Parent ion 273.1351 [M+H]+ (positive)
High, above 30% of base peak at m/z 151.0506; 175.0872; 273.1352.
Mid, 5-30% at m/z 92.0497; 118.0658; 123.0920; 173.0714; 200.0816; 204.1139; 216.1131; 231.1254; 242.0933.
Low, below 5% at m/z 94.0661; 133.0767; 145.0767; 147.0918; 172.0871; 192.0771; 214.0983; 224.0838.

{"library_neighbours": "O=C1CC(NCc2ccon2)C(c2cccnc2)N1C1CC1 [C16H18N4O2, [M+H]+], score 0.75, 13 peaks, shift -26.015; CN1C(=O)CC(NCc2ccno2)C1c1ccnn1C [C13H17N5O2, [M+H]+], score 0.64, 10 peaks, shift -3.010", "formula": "C14H16N4O2", "smiles": "CN1C(=O)CC(NCc2ccon2)C1c1cccnc1", "instrument": "Bruker timsTOF Pro 2", "collision_energy": "20 eV", "ccs": "161.9"}
